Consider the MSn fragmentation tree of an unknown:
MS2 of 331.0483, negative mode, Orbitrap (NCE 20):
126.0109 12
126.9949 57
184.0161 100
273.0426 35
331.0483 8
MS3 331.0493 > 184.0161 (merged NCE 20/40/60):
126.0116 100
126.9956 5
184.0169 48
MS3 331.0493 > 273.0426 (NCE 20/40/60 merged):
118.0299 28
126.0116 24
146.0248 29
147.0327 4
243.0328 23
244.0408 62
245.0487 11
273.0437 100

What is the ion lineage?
C16H12ClN2O4- -(C8H5NO2)-> C8H7ClNO2-
C16H12ClN2O4- -(C2H2O2)-> C14H10ClN2O2-
What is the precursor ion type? [M-H]-. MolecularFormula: C16H13ClN2O4. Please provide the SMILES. O=C(COc1cccc(Cl)c1)NN=Cc1ccc2c(c1)OCO2.
